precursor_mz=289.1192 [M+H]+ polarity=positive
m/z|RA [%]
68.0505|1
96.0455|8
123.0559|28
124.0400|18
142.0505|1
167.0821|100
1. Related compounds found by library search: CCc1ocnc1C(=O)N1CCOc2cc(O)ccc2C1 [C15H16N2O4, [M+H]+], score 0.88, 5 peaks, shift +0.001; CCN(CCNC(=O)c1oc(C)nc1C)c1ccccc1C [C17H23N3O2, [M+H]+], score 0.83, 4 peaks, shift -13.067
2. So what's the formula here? C15H16N2O4
3. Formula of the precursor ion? C15H17N2O4+
4. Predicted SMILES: CCc1nc(C(=O)N2CCOc3cc(O)ccc3C2)co1
5. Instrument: Bruker timsTOF Pro 2
6. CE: stepped 20/40/60 eV
